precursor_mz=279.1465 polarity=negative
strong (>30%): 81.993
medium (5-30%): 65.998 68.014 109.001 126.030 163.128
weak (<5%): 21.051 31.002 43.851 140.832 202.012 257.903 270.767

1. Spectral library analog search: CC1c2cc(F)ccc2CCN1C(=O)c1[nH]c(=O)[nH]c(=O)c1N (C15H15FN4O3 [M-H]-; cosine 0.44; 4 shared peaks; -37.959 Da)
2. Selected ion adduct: [M-H]-
3. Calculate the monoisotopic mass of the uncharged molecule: 280.1535
4. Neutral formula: C13H20N4O3
5. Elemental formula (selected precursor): C13H19N4O3-
6. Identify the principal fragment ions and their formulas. 126.030 C4H4N3O2-; 68.014 C3H2NO-
7. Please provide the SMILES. CC(C)C1CCN(C(=O)c2[nH]c(=O)[nH]c(=O)c2N)CC1
8. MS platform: Bruker timsTOF Pro 2
9. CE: 60 eV
10. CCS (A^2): 244.2
